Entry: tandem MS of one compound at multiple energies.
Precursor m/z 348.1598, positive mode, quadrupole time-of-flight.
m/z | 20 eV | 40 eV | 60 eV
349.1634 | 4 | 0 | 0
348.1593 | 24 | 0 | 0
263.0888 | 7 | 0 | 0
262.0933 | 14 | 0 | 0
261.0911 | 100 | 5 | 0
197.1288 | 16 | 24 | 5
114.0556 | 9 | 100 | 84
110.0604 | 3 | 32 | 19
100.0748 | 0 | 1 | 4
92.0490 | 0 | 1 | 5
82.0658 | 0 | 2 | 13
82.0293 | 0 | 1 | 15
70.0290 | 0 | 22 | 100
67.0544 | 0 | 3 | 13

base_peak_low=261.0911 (C10H17N2O4S+); base_peak_high=70.0290 (C3H4NO+)
Adduct	[M+H]+
Fragments	261.0911 C10H17N2O4S+; 197.1288 C10H17N2O2+; 114.0556 C5H8NO2+; 110.0604 C6H8NO+; 82.0658 C5H8N+; 82.0293 C4H4NO+; 70.0290 C3H4NO+; 67.0544 C5H7+
Formula	C14H25N3O5S
Name	4-[3-(morpholine-4-sulfonyl)piperidine-1-carbonyl]morpholine
Smiles	C1COCCN1C(=O)N1CCCC(S(=O)(=O)N2CCOCC2)C1
